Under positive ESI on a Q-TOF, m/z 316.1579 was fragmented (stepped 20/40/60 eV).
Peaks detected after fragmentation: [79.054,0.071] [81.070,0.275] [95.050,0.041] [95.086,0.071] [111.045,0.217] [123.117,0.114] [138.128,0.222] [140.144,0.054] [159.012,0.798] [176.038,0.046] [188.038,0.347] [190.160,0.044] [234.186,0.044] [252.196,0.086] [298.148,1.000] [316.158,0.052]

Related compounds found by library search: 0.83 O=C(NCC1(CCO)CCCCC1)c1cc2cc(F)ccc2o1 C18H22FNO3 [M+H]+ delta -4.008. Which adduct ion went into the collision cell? [M+H]+. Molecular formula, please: C15H25NO4S. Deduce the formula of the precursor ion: C15H26NO4S+. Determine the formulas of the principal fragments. 298.148 C15H24NO3S+; 188.038 C7H10NO3S+; 159.012 C6H7O3S+; 138.128 C9H16N+; 123.117 C9H15+; 95.086 C7H11+; 81.070 C6H9+; 79.054 C6H7+. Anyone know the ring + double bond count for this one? 4. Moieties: alcohol, sulfonamide, furan. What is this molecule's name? N-{[1-(2-hydroxyethyl)cyclohexyl]methyl}-2,5-dimethylfuran-3-sulfonamide. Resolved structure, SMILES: Cc1cc(S(=O)(=O)NCC2(CCO)CCCCC2)c(C)o1.
